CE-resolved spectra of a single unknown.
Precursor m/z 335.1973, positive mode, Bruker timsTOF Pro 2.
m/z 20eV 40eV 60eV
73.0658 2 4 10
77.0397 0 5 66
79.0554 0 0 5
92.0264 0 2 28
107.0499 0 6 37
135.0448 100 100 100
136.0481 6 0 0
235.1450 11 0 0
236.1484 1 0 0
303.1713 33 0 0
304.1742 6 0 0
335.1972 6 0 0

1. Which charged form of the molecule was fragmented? [M+H]+
2. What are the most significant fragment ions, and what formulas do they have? 303.1713 C17H23N2O3+; 235.1450 C13H19N2O2+; 135.0448 C8H7O2+; 107.0499 C7H7O+; 92.0264 C6H4O+; 77.0397 C6H5+; 73.0658 C4H9O+
3. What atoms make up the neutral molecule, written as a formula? C18H26N2O4
4. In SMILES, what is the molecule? COc1ccc(C(=O)N2CCCN(C(=O)C(C)(C)OC)CC2)cc1
